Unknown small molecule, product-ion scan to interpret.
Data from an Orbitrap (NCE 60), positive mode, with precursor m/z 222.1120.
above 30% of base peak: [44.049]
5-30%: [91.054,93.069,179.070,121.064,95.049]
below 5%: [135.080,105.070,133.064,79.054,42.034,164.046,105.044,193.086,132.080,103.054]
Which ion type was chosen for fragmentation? [M+H]+. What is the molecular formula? C12H15NO3. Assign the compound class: Tetrahydroisoquinolines. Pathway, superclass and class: Alkaloids > Tyrosine alkaloids > Amarylidaceae alkaloids. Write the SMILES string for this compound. O1COc2c1cc1c(c2OC)CN(C)CC1. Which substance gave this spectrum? Hydrocotarnine.
